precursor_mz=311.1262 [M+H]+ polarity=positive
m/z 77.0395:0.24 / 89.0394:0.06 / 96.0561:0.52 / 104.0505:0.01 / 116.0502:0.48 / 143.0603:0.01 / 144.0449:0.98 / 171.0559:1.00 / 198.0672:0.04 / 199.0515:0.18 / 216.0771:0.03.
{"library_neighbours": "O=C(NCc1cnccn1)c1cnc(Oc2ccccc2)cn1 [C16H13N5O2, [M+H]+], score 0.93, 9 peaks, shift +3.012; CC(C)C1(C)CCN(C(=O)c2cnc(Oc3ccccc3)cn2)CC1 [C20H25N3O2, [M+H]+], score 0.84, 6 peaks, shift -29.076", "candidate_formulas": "C12H15FN6O3 (-0.1 ppm), C12H23FN2O2S2 (+1.4 ppm), C15H14N6O2 (+3.5 ppm), C20H16F2O (+6.5 ppm), C16H19FO5 (-8.8 ppm); 44 CHNOPSFCl formulas within 10 ppm", "formula": "C15H14N6O2", "fragments": "199.0515 C11H7N2O2+, 198.0672 C11H8N3O+, 171.0559 C10H7N2O+, 96.0561 C4H6N3+, 77.0395 C6H5+", "smiles": "Cc1n[nH]c(CNC(=O)c2cnc(Oc3ccccc3)cn2)n1", "instrument": "Bruker timsTOF Pro 2", "collision_energy": "40 eV", "ccs": "181.4"}
